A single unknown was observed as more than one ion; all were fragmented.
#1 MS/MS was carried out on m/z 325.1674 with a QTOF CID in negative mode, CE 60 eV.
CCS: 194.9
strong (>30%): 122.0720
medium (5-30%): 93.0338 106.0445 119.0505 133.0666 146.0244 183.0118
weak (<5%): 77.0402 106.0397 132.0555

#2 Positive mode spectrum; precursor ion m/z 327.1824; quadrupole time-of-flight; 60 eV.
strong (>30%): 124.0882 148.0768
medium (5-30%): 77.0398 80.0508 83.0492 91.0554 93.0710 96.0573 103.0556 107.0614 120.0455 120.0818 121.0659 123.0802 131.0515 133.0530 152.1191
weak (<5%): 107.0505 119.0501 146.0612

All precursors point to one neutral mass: 326.1747 from 325.1674 as [M-H]-; 326.1751 from 327.1824 as [M+H]+.
1. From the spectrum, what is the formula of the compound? C18H22N4O2
2. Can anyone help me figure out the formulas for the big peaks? from the [M-H]- precursor, 146.0244 C8H4NO2-; 133.0666 C9H9O-; 122.0720 C6H8N3-; 119.0505 C8H7O-; 93.0338 C6H5O-
3. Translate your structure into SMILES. CCn1nc(NC(=O)C2NCCOc3ccccc32)cc1C1CC1
4. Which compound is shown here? N-(5-cyclopropyl-1-ethyl-1H-pyrazol-3-yl)-2,3,4,5-tetrahydro-1,4-benzoxazepine-5-carboxamide
